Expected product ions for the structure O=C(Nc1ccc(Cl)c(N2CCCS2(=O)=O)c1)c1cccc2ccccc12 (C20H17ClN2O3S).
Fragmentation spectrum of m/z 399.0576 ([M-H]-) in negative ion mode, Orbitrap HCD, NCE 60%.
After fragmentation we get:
over 30%	307.0635
5 to 30%	41.9980 63.9619 126.0109 143.0243 151.9900 179.0010
up to 5%	92.0499
